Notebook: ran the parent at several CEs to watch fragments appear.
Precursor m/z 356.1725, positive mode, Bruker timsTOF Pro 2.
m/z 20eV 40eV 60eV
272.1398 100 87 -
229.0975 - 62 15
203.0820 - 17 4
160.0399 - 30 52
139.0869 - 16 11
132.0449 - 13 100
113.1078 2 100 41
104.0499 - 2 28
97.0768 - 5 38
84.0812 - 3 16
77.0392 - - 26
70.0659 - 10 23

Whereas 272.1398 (C15H18N3O2+) is the most intense fragment under gentle conditions, 132.0449 (C8H6NO+) prevails under harsh ones.
1. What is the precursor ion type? [M+H]+
2. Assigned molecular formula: C18H21N5O3
3. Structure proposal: c1ccc2onc(CC(=O)N3CCN(C(C)c4nc(C)no4)CC3)c2c1
